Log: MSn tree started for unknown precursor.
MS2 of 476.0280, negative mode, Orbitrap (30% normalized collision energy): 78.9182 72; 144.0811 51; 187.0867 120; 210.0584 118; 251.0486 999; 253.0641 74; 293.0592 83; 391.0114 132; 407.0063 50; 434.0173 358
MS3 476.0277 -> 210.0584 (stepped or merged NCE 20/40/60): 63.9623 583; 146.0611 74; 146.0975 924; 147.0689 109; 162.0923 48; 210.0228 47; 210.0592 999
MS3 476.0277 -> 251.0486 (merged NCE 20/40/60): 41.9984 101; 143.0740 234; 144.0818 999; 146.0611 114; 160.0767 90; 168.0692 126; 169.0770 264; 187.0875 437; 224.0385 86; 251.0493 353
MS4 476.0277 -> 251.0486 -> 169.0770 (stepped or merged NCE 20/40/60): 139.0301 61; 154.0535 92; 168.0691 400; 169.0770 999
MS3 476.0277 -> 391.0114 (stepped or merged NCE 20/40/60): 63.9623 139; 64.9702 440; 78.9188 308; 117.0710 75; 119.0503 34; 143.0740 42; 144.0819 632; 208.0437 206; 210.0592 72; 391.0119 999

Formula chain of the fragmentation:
C20H19BrN3O4S- -(C10H7BrN2O2)-> C10H12NO2S-
C20H19BrN3O4S- -(C9H8BrNO)-> C11H11N2O3S- -(H2O3S)-> C11H9N2-
C20H19BrN3O4S- -(C3H3NO2)-> C17H16BrN2O2S-
Adduct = [M-H]-
Formula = C20H20BrN3O4S
Smiles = CC(=O)Nc1onc(C)c1-c1ccc(C)c(S(=O)(=O)NCc2ccc(Br)cc2)c1
Name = N-[4-(3-{[(4-BROMOPHENYL)METHYL]SULFAMOYL}-4-METHYLPHENYL)-3-METHYL-1,2-OXAZOL-5-YL]ACETAMIDE
